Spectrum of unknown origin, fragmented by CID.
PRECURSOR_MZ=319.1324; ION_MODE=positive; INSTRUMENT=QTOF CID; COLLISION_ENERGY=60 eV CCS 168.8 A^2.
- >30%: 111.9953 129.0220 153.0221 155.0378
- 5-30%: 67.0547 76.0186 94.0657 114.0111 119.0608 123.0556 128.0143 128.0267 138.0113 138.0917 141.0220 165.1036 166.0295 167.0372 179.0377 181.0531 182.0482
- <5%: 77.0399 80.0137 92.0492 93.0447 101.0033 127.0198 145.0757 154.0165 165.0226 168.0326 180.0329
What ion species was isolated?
[M+H]+
Which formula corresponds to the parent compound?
C16H19ClN4O
Notes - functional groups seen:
amide; aniline nitrogen; nitrile; pyridine; piperazine; aryl chloride
Q: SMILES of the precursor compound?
N#CC1(C(=O)N2CCN(c3ccc(Cl)cn3)CC2)CCCC1
